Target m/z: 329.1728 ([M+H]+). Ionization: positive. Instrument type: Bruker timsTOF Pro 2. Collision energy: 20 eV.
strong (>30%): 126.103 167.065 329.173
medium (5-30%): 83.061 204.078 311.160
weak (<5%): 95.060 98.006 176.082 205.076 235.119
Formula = C16H20N6O2
Groups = amide; imidazole; pyrazole; pyrimidine
Smiles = Cc1nc2cc(=O)[nH]n2c(C)c1CC(=O)N(C)CCc1c[nH]cn1
